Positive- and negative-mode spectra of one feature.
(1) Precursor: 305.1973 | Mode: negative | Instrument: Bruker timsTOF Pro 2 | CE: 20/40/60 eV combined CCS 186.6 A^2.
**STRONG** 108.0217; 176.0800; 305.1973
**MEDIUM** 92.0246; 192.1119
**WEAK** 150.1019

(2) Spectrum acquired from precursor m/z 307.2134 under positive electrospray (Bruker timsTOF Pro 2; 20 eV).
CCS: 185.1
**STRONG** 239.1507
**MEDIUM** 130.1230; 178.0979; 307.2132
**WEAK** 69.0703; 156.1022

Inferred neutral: 306.2046 from 305.1973 as [M-H]-, 306.2061 from 307.2134 as [M+H]+
Formula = C16H26N4O2
Fragments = from the [M-H]- precursor, 192.1119 C10H14N3O-; 176.0800 C9H10N3O-; 92.0246 C4H2N3-
Name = N-[1-(1-cyclopropylethyl)-1H-pyrazol-4-yl]-4-(hydroxymethyl)-4-methylpiperidine-1-carboxamide
Smiles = CC(C1CC1)n1cc(NC(=O)N2CCC(C)(CO)CC2)cn1
